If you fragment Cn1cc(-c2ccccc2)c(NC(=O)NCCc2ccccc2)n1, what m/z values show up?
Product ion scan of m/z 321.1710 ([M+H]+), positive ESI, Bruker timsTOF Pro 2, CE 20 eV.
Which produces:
105.0703;55.0 "C8H9+"
122.0969;44.7 "C8H12N+"
174.1030;8.5 "C10H12N3+"
200.0822;29.1 "C11H10N3O+"
321.1715;100.0 "C19H21N4O+"
